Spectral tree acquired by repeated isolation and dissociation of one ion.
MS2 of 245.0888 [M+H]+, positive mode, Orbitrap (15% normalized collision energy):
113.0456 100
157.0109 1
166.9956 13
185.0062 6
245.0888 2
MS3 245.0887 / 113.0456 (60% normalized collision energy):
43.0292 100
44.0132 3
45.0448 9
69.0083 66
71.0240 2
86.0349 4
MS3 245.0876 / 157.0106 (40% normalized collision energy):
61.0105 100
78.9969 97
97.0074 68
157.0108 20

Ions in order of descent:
C8H13N4O5+, minus C5H8O4 gives C3H5N4O+
Question: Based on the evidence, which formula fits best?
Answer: C8H12N4O5
Question: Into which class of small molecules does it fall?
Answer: Organooxygen compounds / Carbohydrates and carbohydrate conjugates
Question: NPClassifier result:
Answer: Carbohydrates > Nucleosides
Question: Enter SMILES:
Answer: Nc1ncn(C2OC(CO)C(O)C2O)c(=O)n1
Question: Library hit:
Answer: 5-azacytidine
